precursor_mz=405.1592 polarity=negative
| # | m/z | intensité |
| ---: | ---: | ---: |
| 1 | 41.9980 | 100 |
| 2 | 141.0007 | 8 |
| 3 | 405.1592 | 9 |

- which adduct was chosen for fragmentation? [M-H]-
- Candidate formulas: C16H24F2N4O6 (+0.2 ppm), C19H26N4O4S (-2.5 ppm), C17H25F3N4O2S (+3.6 ppm), C15H29ClF2N2O6 (-4.3 ppm); 71 CHNOPSFCl formulas within 5 ppm
- Neutral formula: C19H26N4O4S
- Which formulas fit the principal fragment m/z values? 41.9980 CNO-
- Please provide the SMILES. CC1CCN(CCNC(=O)c2nc(CCS(=O)(=O)c3ccccc3)no2)CC1
- Name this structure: 3-[2-(BENZENESULFONYL)ETHYL]-N-[2-(4-METHYLPIPERIDIN-1-YL)ETHYL]-1,2,4-OXADIAZOLE-5-CARBOXAMIDE
- Instrument: Orbitrap ID-X
- CE: stepped or merged NCE 15/20/60
